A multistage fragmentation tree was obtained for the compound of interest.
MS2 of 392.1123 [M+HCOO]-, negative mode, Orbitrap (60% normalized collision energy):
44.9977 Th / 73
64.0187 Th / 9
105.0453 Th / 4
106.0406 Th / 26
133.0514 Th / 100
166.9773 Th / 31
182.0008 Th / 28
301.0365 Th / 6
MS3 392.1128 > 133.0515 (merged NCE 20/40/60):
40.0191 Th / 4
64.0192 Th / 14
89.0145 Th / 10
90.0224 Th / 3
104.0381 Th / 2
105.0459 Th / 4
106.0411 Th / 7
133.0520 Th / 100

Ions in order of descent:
C17H19ClN5O4- -(C11H14ClNO4)-> C6H5N4-
1. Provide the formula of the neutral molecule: C16H18ClN5O2
2. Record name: N-[(3-chloro-4-ethoxy-5-methoxyphenyl)methyl]-2-methyl-[1,2,4]triazolo[1,5-b]pyridazin-6-amine
3. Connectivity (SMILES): CCOc1c(Cl)cc(CNc2ccc3nc(C)nn3n2)cc1OC
